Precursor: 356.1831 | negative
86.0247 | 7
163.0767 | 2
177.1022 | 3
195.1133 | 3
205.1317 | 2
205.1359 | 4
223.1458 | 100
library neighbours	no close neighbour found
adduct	[M+HCOO]-
neutral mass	311.1845
formula	C15H25N3O4
fragments	223.1458 C12H19N2O2-; 205.1359 C12H17N2O-; 86.0247 C3H4NO2-
name	N-ethyl-1-[3-(2-oxo-1,3-oxazolidin-3-yl)propanamido]cyclohexane-1-carboxamide
smiles	CCNC(=O)C1(NC(=O)CCN2CCOC2=O)CCCCC1
instrument	Bruker timsTOF Pro 2
collision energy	40 eV
ccs	179.7
